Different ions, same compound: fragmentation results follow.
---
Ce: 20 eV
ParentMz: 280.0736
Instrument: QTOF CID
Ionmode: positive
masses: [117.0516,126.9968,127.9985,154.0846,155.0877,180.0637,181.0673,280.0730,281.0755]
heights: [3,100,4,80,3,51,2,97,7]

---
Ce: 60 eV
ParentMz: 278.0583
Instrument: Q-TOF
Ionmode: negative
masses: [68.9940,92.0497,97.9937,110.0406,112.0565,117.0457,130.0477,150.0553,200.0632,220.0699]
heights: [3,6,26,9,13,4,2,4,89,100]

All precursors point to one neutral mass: 279.0663 from 280.0736 as [M+H]+, 279.0656 from 278.0583 as [M-H]-.
formula: C10H12F3N3OS
fragments: from the [M+H]+ precursor, 180.0637 C7H9F3NO+, 154.0846 C6H11F3N+, 126.9968 C4H3N2OS+
smiles: O=C(Nc1nccs1)N1CCC(C(F)(F)F)CC1
